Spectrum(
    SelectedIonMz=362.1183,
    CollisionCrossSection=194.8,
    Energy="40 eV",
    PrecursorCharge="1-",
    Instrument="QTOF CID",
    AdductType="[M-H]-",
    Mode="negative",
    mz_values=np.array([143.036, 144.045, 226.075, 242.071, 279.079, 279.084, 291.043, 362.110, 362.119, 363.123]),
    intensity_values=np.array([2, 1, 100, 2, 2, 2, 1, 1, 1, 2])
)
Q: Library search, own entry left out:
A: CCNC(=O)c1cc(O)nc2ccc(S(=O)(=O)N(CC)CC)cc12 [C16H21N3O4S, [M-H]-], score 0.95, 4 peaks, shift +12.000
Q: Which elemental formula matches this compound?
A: C17H21N3O4S
Q: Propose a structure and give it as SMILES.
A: C=CCNC(=O)c1cc(O)nc2ccc(S(=O)(=O)N(CC)CC)cc12
Q: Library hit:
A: 6-(diethylsulfamoyl)-2-hydroxy-N-(prop-2-en-1-yl)quinoline-4-carboxamide
